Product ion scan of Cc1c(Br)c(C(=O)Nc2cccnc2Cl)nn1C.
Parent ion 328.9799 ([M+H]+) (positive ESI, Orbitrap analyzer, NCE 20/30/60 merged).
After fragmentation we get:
strong: 293.0034 [C11H10BrN4O+]. medium: 186.0899 [C10H10N4+]; 199.9816 [C6H7BrN3+]; 200.9657 [C6H6BrN2O+]; 213.0771 [C11H9N4O+]; 214.0849 [C11H10N4O+]; 328.9801 [C11H11BrClN4O+]. weak: 56.0492; 96.0679 [C5H8N2+]; 155.0003 [C6H4ClN2O+]; 174.9864 [C5H8BrN2+].
